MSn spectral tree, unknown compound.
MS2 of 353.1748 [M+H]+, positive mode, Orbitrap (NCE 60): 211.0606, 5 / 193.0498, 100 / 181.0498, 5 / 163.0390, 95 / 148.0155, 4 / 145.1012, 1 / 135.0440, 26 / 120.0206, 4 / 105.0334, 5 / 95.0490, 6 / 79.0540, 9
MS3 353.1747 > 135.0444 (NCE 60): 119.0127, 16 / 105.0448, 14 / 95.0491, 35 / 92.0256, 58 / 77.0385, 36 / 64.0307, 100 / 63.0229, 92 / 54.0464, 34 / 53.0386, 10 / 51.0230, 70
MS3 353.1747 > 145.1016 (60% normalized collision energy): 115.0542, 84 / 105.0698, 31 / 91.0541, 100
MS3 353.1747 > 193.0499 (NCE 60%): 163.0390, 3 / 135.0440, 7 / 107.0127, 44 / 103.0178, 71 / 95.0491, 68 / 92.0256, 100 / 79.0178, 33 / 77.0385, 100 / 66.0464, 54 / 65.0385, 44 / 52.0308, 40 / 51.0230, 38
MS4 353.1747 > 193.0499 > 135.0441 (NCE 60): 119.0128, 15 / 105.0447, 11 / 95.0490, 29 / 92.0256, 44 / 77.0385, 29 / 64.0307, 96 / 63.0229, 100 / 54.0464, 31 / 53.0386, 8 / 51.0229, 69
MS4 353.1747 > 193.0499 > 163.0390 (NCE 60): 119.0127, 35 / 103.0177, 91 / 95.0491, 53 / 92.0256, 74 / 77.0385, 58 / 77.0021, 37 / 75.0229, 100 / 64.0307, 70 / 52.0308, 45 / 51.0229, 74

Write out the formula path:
C22H25O4+ -(C14H18O2)-> C8H7O2+
C22H25O4+ -(C11H12O4)-> C11H13+
C22H25O4+ -(C12H16)-> C10H9O4+ -(C2H2O2)-> C8H7O2+
C22H25O4+ -(C12H16)-> C10H9O4+ -(CH2O)-> C9H7O3+
Give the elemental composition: C22H24O4. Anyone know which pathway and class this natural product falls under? Shikimates and Phenylpropanoids / Flavonoids. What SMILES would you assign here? COc1cc(OC)c2c(c1CC=C(C)C)OC(c1ccccc1)CC2=O. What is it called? candidone. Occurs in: Tephrosia candida, Pongamia pinnata, Tephrosia quercetorum, Tephrosia elata and 1 more.
